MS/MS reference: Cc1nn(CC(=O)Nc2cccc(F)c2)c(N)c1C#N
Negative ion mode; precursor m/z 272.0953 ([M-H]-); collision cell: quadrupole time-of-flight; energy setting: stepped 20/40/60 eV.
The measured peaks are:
moz 65.015, h 2
moz 90.035, h 5, ann C6H4N-
moz 110.041, h 35, ann C6H5FN-
moz 120.020, h 36
moz 120.044, h 16, ann C7H6NO-
moz 131.036, h 2, ann C6H3N4-
moz 133.053, h 9, ann C6H5N4-
moz 135.067, h 6, ann C6H7N4-
moz 161.047, h 100, ann C7H5N4O-
moz 272.095, h 9, ann C13H11FN5O-
